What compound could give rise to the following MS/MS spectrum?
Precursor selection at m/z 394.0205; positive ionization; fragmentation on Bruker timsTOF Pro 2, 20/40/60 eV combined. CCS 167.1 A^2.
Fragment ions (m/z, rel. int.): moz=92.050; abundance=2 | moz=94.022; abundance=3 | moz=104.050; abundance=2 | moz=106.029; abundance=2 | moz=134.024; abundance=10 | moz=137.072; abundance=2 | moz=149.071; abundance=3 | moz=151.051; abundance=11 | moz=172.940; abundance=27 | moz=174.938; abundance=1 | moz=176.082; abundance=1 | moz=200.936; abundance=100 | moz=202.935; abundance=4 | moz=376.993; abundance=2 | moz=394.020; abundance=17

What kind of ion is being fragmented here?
[M+H]+
Provide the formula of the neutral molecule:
C16H13BrFN3O3
Propose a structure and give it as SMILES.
NC(=O)c1ncoc1C1C2CC1N(C(=O)c1cc(F)ccc1Br)C2
